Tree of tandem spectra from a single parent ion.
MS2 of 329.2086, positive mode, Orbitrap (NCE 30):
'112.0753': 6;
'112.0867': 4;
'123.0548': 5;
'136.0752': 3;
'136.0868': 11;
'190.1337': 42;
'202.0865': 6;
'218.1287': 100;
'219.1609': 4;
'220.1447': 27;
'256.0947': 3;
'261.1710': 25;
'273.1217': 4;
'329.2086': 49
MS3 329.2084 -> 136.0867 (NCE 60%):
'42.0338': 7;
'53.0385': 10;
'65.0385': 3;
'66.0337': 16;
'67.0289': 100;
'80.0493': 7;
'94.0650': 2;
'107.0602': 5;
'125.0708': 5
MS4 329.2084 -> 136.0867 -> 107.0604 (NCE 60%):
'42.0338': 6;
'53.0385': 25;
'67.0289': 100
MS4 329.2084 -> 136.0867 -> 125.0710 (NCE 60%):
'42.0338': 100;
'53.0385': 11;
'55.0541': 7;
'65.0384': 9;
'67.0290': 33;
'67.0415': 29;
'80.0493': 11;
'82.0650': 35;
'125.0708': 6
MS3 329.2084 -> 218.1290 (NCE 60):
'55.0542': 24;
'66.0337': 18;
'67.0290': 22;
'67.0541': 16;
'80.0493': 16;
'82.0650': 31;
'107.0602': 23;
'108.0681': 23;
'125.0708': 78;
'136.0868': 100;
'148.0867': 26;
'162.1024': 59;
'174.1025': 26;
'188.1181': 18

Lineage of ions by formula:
C17H25N6O+ -(C10H15N3O)-> C7H10N3+ -(CH3N)-> C6H7N2+
C17H25N6O+ -(C5H9N3)-> C12H16N3O+
Ion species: [M+H]+. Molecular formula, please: C17H24N6O. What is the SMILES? Cc1cc(C)nc(N2CCC(C(=O)NCCn3cccn3)CC2)n1.
